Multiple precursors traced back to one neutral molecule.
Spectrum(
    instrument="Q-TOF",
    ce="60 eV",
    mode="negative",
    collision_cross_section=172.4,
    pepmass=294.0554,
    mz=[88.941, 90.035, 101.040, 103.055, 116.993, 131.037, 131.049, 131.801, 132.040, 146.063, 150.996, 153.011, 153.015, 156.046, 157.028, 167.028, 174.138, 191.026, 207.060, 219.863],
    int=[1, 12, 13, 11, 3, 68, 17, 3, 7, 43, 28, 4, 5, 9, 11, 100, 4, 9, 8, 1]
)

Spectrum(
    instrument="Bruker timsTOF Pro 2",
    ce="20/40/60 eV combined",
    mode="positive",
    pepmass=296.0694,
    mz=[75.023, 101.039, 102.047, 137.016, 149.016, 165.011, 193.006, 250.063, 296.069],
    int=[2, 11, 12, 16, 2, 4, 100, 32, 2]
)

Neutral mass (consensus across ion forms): 295.0627 from 294.0554 as [M-H]-, 295.0621 from 296.0694 as [M+H]+
Question: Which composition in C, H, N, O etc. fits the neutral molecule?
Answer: C14H14ClNO4
Question: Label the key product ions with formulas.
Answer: from the [M-H]- precursor, 167.028 C9H8ClO-; 150.996 C8H4ClO-; 146.063 C9H8NO-; 131.049 C9H7O-; 101.040 C8H5-
Question: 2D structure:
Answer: Cc1c(C(=O)NC(C)(C)C(=O)O)oc2c(Cl)cccc12
